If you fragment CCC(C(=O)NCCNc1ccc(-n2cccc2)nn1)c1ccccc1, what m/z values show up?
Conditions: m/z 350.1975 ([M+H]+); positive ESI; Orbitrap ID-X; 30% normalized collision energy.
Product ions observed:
91.054: 9 <C7H7+>; 119.085: 20 <C9H11+>; 161.082: 9 <C8H9N4+>; 187.098: 100 <C10H11N4+>; 190.122: 88 <C12H16NO+>; 204.124: 92 <C10H14N5+>; 332.187: 25 <C20H22N5+>; 350.197: 37 <C20H24N5O+>
